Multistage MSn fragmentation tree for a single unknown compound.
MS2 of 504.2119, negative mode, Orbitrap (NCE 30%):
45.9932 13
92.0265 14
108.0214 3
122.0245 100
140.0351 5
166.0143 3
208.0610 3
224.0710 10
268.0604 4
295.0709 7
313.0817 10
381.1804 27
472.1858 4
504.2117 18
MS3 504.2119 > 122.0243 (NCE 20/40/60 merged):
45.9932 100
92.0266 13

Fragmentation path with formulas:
C28H30N3O6- -(C22H26N2O4)-> C6H4NO2-
1. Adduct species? [M-H]-
2. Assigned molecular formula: C28H31N3O6
3. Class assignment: Benzylpiperidines
4. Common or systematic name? Benidipine
5. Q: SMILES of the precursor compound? COC(=O)C1=C(C)NC(C)=C(C(=O)OC2CCCN(Cc3ccccc3)C2)C1c1cccc([N+](=O)[O-])c1
